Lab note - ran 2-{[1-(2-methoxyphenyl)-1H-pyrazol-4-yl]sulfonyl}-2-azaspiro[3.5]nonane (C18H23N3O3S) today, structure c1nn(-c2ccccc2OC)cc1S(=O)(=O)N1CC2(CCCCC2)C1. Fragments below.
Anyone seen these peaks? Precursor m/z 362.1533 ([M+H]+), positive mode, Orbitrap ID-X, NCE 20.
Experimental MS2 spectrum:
362.1533 100
237.0331 75
109.1012 8
266.0597 7
124.1121 6
67.0542 3
254.0594 3
173.0711 2
